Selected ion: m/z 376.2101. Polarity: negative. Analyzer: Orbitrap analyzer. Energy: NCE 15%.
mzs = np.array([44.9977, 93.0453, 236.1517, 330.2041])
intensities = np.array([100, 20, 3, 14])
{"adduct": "[M+HCOO]-", "formula": "C16H25N7O", "fragments": "330.2041 C16H24N7O-; 93.0453 C5H5N2-", "neutral_losses": "CH2O2 (formic acid from the adduct) to 330.2041", "groups": "urea; piperidine; pyrazole", "smiles": "n1(CC2CCCN(C(=O)NC(C)c3cn[nH]c3)C2)nc(C)nc1C"}
